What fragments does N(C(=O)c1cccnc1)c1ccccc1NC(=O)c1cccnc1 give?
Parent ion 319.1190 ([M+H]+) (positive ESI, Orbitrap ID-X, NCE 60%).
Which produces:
51.023 3
65.038 10
78.033 73
79.041 3
80.049 19
93.033 3
96.044 8
106.028 100
197.071 17
240.077 6
301.109 9
